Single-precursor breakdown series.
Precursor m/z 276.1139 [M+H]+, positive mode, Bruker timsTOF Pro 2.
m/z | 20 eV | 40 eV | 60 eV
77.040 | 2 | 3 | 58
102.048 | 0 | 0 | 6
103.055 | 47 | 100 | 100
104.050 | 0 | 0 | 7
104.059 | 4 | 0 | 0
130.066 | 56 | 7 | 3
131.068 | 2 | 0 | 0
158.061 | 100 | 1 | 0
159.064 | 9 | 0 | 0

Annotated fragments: 158.061 C10H8NO+; 130.066 C9H8N+; 77.040 C6H5+. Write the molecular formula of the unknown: C17H13N3O. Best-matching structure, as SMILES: N#Cc1ccccc1NCc1coc(-c2ccccc2)n1.
